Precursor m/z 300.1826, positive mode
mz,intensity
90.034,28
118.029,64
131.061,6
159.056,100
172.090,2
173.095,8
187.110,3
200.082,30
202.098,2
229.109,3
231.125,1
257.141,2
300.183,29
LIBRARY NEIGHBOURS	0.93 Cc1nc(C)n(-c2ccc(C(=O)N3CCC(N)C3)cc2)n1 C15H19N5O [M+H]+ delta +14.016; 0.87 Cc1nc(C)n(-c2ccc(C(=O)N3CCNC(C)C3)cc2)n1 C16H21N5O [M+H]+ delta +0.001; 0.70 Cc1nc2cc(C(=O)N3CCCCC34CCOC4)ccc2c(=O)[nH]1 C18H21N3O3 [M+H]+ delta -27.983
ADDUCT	[M+H]+
NEUTRAL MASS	299.1746
FORMULA	C16H21N5O
SMILES	Cc1nc(C)n(-c2ccc(C(=O)N3CCCNCC3)cc2)n1
INSTRUMENT	Bruker timsTOF Pro 2
COLLISION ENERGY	40 eV
CCS	184.1
